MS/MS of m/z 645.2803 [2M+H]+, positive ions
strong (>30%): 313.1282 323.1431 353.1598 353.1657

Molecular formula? C16H22N2O3S. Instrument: Bruker timsTOF Pro 2. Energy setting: 40 eV. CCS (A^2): 247.5.
